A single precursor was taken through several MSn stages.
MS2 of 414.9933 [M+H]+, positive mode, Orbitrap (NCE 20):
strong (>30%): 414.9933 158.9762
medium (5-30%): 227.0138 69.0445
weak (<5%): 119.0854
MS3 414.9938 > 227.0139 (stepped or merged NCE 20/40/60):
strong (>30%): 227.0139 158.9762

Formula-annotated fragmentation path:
C18H15Cl4N2O+ -(C8H6Cl2O)-> C10H9Cl2N2+
1. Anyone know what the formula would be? C18H14Cl4N2O
2. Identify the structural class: Benzylethers
3. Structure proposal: Clc1ccc(COC(Cn2ccnc2)c2ccc(Cl)cc2Cl)c(Cl)c1
4. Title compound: Miconazole
